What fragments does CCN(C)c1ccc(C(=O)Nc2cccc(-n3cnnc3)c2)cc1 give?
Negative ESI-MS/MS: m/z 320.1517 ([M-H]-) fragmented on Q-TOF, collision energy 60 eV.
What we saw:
peak_mz: 104.051 158.036 185.047 220.089 263.094 290.106
Rel. Int.: 0.04 1.00 0.18 0.04 0.14 0.51
CCS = 188.2
